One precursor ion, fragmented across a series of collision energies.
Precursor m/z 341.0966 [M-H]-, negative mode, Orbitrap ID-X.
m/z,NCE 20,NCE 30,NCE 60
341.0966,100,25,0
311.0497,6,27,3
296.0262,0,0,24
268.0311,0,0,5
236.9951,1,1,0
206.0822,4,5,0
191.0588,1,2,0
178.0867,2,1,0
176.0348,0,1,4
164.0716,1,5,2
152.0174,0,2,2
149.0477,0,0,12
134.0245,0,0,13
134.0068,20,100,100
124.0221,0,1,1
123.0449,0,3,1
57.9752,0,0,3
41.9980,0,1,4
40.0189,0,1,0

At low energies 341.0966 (C18H17N2O3S-) dominates the spectrum; 134.0068 (C7H4NS-) does so at high energies.
1. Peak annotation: 311.0497 C16H11N2O3S-, 134.0068 C7H4NS-
2. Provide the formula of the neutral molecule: C18H18N2O3S
3. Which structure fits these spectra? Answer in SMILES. COc1ccc(C(C)NC(=O)c2ccc3ncsc3c2)cc1OC
